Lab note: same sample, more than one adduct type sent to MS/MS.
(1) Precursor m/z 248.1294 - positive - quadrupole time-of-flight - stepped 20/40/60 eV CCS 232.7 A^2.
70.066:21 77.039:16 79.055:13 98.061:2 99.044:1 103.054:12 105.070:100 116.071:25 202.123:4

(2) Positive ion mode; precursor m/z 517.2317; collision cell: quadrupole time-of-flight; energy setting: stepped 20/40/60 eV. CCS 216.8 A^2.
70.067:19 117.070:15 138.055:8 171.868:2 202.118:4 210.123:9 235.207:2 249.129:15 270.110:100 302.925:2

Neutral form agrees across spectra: 247.1221 from 248.1294 as [M+H]+; 247.1212 from 517.2317 as [2M+Na]+.
FORMULA	C14H17NO3
FRAGMENTS	from the [M+H]+ precursor, 116.071 C5H10NO2+, 105.070 C8H9+, 79.055 C6H7+, 77.039 C6H5+, 70.066 C4H8N+
SMILES	Cc1ccc(CC(=O)NC2(C(=O)O)CCC2)cc1
